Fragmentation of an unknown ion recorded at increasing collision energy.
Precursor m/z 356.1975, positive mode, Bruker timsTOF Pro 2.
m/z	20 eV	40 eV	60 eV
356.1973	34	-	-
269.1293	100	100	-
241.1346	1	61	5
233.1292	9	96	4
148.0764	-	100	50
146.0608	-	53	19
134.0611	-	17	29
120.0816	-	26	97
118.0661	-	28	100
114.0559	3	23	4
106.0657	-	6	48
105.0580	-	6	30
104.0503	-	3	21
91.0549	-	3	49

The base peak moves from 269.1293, C16H17N2O2+, at the lowest energy to 118.0661, C8H8N+, at the highest.
1. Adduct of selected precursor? [M+H]+
2. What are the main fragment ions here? 269.1293 C16H17N2O2+; 241.1346 C15H17N2O+; 233.1292 C13H17N2O2+; 148.0764 C9H10NO+; 146.0608 C9H8NO+; 134.0611 C8H8NO+; 120.0816 C8H10N+; 118.0661 C8H8N+
3. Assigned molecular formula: C20H25N3O3
4. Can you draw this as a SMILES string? Cc1c(NCc2noc3c2CCCC3)cccc1C(=O)N1CCOCC1
